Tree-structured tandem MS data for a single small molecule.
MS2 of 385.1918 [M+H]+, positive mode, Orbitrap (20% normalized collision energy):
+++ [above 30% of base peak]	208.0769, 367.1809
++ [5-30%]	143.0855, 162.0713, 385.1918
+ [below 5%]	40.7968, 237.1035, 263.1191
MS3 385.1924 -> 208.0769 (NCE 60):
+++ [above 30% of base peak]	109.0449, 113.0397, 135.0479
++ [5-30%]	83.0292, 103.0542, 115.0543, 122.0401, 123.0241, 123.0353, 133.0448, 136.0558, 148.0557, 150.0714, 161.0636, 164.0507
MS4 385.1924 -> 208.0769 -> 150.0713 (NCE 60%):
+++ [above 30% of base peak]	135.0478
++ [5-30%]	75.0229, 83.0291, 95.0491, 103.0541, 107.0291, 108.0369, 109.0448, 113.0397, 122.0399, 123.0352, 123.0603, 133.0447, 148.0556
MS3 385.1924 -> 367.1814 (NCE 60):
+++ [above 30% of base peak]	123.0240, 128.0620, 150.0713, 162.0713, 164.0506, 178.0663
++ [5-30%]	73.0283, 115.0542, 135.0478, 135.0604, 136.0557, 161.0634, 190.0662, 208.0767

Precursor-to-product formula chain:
C22H26FN2O3+ -(C11H15NO)-> C11H11FNO2+ -(C2H2O2)-> C9H9FN+
C22H26FN2O3+ -(H2O)-> C22H24FN2O2+
Formula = C22H25FN2O3
Smiles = O=C(NCC1(C(O)c2ccccc2)CC1)c1cc(F)ccc1N1CCOCC1
